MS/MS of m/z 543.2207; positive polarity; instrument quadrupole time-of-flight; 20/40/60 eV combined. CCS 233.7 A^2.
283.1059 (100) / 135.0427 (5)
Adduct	[2M+Na]+
Neutral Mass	260.1161
Formula	C14H16N2O3
Fragments	283.1059 C14H16N2NaO3+
Smiles	o1nc(CN(C)C(=O)c2ccc(OC)cc2)cc1C
Name	4-methoxy-N-methyl-N-[(5-methyl-1,2-oxazol-3-yl)methyl]benzamide
